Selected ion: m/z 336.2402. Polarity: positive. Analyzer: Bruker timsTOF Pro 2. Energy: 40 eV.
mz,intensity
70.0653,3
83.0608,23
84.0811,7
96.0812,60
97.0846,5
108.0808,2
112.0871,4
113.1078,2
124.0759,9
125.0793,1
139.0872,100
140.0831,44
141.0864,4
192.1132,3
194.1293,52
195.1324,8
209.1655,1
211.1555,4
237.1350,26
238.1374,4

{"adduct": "[M+H]+", "neutral_mass": "335.2321", "precursor_ion": "C17H30N5O2+", "fragments": "237.1350 C11H17N4O2+, 194.1293 C10H16N3O+, 140.0831 C6H10N3O+, 139.0872 C7H11N2O+, 96.0812 C6H10N+", "diagnostic_ions": "84.0811 = tetrahydropyridinium (piperidine type)", "formula": "C17H29N5O2", "rdbe": "6", "groups": "amide, tertiary amine, nitrile, urea, piperidine", "smiles": "N#CCCNC(=O)CN1CCC(NC(=O)NC2CCCCC2)CC1"}
